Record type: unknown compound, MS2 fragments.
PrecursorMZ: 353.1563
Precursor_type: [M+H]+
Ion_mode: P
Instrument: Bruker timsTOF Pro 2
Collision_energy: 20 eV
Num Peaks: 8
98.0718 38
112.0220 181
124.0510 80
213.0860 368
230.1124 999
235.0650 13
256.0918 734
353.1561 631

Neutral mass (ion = [M+H]+): 353.1563 - 1.0073 = 352.1490 Da.
Considering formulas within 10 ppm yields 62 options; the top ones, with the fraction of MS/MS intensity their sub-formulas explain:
C15H21FN6OS +2.5 ppm, 100%
C14H23ClF2N4O2 +3.6 ppm, 100%
C13H23F2N4O3P +4.1 ppm, 100%
C12H19F3N6O3 +5.5 ppm, 100%
C15H21FN6OS and C12H19F3N6O3 explain the fragments about equally well. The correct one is C15H21FN6OS (+2.5 ppm, RDBE 8).
Interpretation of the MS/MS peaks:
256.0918 C11H15FN3OS+, loss of C4H7N3
230.1124 C10H17FN3S+, loss of C5H5N3O
213.0860 C10H14FN2S+, loss of C5H8N4O
124.0510 C5H6N3O+, loss of C10H16FN3S
112.0220 C5H6NS+, loss of C10H16FN5O
98.0718 C4H8N3+, loss of C11H14FN3OS
Fragment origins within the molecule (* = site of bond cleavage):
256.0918 *C(=O)NCC1CC(F)CN1Cc1csc(C)n1
230.1124 *NCC1CC(F)CN1Cc1csc(C)n1
213.0860 *CC1CC(F)CN1Cc1csc(C)n1
124.0510 *C(=O)Nc1ccn(C)n1
The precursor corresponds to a C15H21FN6OS species with structure Cc1nc(CN2CC(F)CC2CNC(=O)Nc2ccn(C)n2)cs1.
